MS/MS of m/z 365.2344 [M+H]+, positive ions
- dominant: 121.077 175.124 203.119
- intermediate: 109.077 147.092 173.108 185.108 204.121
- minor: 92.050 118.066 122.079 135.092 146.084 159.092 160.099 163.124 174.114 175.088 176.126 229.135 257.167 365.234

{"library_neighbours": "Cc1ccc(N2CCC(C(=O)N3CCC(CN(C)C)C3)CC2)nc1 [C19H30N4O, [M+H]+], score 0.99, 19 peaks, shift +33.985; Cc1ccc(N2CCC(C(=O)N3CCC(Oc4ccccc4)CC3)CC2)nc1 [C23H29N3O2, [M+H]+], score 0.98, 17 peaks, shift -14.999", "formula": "C22H28N4O", "smiles": "N1(C(=O)C2CCN(c3ccc(C)cn3)CC2)CCC(Nc2ccccc2)C1", "instrument": "Bruker timsTOF Pro 2", "collision_energy": "40 eV", "ccs": "192.0"}
